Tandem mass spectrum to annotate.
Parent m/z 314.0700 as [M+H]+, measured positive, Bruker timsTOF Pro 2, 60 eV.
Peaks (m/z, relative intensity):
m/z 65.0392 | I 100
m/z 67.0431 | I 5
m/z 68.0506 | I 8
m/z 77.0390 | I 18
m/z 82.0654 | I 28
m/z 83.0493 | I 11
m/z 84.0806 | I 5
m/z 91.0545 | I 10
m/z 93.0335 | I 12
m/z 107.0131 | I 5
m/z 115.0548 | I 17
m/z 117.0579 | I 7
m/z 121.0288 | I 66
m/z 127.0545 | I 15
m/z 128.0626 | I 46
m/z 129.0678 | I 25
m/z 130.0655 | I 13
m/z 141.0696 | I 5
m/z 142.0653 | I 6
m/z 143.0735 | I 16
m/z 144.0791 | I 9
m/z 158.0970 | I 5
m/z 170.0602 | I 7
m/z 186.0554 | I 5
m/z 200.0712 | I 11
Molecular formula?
C13H15NO6S
Structure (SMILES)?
CC1CN(S(=O)(=O)c2cccc3c2OCO3)CC1C(=O)O
Putative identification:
rac-(3R,4R)-1-(1,3-dioxaindane-4-sulfonyl)-4-methylpyrrolidine-3-carboxylic acid
